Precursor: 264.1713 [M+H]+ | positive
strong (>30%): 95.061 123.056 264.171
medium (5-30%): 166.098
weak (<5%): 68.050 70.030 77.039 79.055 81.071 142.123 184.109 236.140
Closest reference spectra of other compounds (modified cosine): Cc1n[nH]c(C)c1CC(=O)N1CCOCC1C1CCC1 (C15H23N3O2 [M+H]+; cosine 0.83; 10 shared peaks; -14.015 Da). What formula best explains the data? C14H21N3O2. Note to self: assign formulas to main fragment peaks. 184.109 C8H14N3O2+, 166.098 C8H12N3O+, 142.123 C8H16NO+, 123.056 C6H7N2O+, 95.061 C5H7N2+, 81.071 C6H9+. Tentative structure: Cn1nccc1CC(=O)N1CCOCC1C1CCC1. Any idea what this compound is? 1-(3-cyclobutylmorpholin-4-yl)-2-(1-methyl-1H-pyrazol-5-yl)ethan-1-one. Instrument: Bruker timsTOF Pro 2. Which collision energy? 20/40/60 eV combined. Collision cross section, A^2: 166.9.
